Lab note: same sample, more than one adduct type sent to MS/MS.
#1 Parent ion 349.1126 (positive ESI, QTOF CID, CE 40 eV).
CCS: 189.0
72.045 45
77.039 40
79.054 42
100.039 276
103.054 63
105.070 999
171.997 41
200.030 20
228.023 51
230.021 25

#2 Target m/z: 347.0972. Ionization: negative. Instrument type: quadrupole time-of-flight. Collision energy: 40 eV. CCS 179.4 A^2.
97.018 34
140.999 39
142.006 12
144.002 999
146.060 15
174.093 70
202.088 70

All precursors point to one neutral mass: 348.1053 from 349.1126 as [M+H]+; 348.1045 from 347.0972 as [M-H]-.
Formula	C18H18ClFN2O2
Fragments	from the [M-H]- precursor, 202.088 C12H12NO2-; 174.093 C11H12NO-; 144.002 C6H4ClFN-
Smiles	CC(NC(=O)CCC(=O)Nc1cccc(Cl)c1F)c1ccccc1
